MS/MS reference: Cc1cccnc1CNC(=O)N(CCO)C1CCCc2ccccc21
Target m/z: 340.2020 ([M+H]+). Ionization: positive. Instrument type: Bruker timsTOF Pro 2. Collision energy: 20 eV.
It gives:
STRONG (30-100%):
123.0922 [C7H11N2+], 131.0860 [C10H11+], 149.0715 [C8H9N2O+], 210.1242 [C10H16N3O2+]
MEDIUM (5-30%):
192.1390 [C12H18NO+]
WEAK (0-5%):
106.0659 [C7H8N+], 340.2016 [C20H26N3O2+]
Collision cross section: 183.1
